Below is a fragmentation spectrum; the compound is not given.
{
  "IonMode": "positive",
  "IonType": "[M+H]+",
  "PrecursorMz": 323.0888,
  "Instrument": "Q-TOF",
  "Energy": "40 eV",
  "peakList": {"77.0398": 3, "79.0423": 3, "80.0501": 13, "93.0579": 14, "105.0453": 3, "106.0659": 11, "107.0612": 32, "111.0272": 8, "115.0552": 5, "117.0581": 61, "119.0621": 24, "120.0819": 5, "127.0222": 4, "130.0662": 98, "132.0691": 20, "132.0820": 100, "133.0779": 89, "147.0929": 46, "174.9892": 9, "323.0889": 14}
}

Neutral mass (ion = [M+H]+): 323.0888 - 1.0073 = 322.0815 Da.
Against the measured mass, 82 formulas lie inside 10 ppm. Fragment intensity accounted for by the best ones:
C7H11F5N6O3 +0.8 ppm, 100%
C11H15FN2O8 +0.9 ppm, 100%
C13H12F2N6S +0.9 ppm, 100%
C15H18N2O2S2 +1.7 ppm, 100%
C10H11ClN10O +2.9 ppm, 100%
C15H18N2O2S2 and C7H11F5N6O3 explain the fragments about equally well. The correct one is C15H18N2O2S2 (+1.7 ppm, RDBE 8).
Going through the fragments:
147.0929 C9H11N2+, loss of C6H8O2S2
132.0820 C9H10N+, loss of C6H9NO2S2
132.0691 C8H8N2+, loss of C7H11O2S2
130.0662 C9H8N+, loss of C6H11NO2S2
117.0581 C8H7N+, loss of C7H12NO2S2
107.0612 C6H7N2+, loss of C9H12O2S2
106.0659 C7H8N+, loss of C8H11NO2S2
93.0579 C6H7N+, loss of C9H12NO2S2
80.0501 C5H6N+, loss of C10H13NO2S2
Each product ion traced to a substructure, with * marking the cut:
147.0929 *NC(c1cccnc1)C1CC1
132.0820 *C(c1cccnc1)C1CC1
130.0662 *C(c1cccnc1)C1CC1
107.0612 *NC(*)c1cccnc1
All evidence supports C15H18N2O2S2 with the connectivity Cc1cc(S(=O)(=O)NC(c2cccnc2)C2CC2)c(C)s1.
